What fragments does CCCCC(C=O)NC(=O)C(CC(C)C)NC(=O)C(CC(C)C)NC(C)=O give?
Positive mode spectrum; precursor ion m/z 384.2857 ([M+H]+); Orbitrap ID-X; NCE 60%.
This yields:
#Product m/z, relative abundance, assignment
86.096, 100, C5H12N+
44.049, 5, C2H6N+
128.107, 4, C7H14NO+
142.123, 4, C8H16NO+
116.107, 3, C6H14NO+
